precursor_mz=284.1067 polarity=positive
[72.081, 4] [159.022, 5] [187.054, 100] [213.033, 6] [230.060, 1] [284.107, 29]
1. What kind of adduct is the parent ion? [M+H]+
2. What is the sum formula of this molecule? C12H17N3O3S
3. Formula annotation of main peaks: 213.033 C8H9N2O3S+, 187.054 C7H11N2O2S+, 159.022 C5H7N2O2S+
4. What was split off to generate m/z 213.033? C4H9N
5. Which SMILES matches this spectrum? s1c(NC(=O)NCC2CC2)nc(C)c1C(=O)OCC
6. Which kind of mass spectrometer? Orbitrap ID-X
7. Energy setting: 15% (normalized)
